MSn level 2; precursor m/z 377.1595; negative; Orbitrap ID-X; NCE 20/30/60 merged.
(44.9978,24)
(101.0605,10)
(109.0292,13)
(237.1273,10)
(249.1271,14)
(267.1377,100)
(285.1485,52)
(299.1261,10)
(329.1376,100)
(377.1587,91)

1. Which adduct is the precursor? [M-H]-
2. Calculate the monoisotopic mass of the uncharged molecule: 378.1679
3. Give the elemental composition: C20H26O7
4. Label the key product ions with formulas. 329.1376 C19H21O5-, 299.1261 C18H19O4-, 285.1485 C18H21O3-, 267.1377 C18H19O2-, 109.0292 C6H5O2-, 101.0605 C5H9O2-, 44.9978 CHO2-
5. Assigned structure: O=C1OC(c2ccoc2)CC12C(C)CC1OCC3(O)CCC(O)C2C13CO
6. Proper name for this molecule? challenge-201
